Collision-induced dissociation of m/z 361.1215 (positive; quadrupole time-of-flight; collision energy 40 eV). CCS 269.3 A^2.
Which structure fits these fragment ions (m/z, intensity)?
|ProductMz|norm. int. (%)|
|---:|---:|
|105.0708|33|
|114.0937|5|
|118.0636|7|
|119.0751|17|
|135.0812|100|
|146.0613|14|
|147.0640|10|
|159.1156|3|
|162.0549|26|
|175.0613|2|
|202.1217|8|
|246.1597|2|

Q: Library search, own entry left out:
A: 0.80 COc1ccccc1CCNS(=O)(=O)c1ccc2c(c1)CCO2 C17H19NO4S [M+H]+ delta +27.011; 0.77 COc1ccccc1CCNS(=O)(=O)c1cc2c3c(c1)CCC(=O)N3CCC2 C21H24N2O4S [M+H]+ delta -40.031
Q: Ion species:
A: [M+H]+
Q: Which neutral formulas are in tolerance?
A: C18H20N2O4S (-0.4 ppm), C13H18ClF5N4 (+0.6 ppm), C12H26Cl2N4O2S (-3.1 ppm), C19H21O5P (+4.3 ppm), C22H12N6 (+5.2 ppm); 107 CHNOPSFCl formulas within 10 ppm
Q: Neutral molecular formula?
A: C18H20N2O4S
Q: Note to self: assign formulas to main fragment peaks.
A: 146.0613 C9H8NO+; 135.0812 C9H11O+; 118.0636 C8H8N+; 105.0708 C8H9+
Q: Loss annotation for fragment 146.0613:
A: C9H13NO3S
Q: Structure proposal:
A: COc1ccc(CCNS(=O)(=O)c2ccc3c(c2)CCC(=O)N3)cc1
Q: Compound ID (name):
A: N-[2-(4-methoxyphenyl)ethyl]-2-oxo-1,2,3,4-tetrahydroquinoline-6-sulfonamide
